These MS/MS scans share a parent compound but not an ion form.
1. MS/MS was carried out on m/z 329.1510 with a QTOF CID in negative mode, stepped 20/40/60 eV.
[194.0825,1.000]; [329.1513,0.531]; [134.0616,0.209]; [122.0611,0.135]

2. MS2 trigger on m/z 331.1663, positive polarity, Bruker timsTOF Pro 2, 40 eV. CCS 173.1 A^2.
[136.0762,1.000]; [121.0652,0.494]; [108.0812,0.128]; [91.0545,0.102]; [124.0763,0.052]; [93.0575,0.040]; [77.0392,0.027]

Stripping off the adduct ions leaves 330.1583 from 329.1510 as [M-H]-, 330.1590 from 331.1663 as [M+H]+.
FORMULA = C18H22N2O4
FRAGMENTS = from the [M-H]- precursor, 194.0825 C10H12NO3-, 134.0616 C8H8NO-, 122.0611 C7H8NO-
SMILES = COc1cccc(COCC(=O)NCc2c(C)cc(C)[nH]c2=O)c1
